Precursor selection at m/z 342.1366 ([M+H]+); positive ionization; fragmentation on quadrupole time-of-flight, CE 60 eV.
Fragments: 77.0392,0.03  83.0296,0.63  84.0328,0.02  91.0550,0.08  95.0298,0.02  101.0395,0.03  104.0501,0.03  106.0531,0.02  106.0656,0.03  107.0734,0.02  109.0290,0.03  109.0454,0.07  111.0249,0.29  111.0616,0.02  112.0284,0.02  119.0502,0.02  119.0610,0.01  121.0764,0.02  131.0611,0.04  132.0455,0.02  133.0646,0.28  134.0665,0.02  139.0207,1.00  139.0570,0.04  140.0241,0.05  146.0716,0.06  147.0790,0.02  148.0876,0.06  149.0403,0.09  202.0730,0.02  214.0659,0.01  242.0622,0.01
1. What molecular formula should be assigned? C17H16FN5O2
2. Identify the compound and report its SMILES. CCOc1c(F)cccc1C(=O)Nc1ccc(C)c(-n2cnnn2)c1
